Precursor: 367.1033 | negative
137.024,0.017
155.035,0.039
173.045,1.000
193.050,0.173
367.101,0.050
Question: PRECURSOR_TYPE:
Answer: [M-H]-
Question: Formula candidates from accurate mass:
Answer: C17H20O9 (-0.4 ppm), C9H22ClFN4O8 (-1.2 ppm), C12H17N8O4P (-1.3 ppm), C13H22ClF5N2S (-1.8 ppm), C21H21ClN2S (-2.2 ppm); 63 CHNOPSFCl formulas within 5 ppm
Question: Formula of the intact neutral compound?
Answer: C17H20O9
Question: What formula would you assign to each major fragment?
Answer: 193.050 C10H9O4-; 173.045 C7H9O5-; 155.035 C7H7O4-
Question: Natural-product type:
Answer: Shikimates and Phenylpropanoids > Phenylpropanoids (C6-C3)
Question: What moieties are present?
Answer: carboxylic acid, ester, phenol, alcohol, methoxy, benzene ring
Question: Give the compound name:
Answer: 4-Feruloylquinic acid
Question: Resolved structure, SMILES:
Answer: COc1cc(C=CC(=O)OC2C(O)CC(O)(C(=O)O)CC2O)ccc1O
Question: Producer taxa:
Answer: Coffea canephora, Coffea arabica
Question: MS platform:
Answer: Orbitrap ID-X
Question: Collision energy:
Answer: NCE 20%
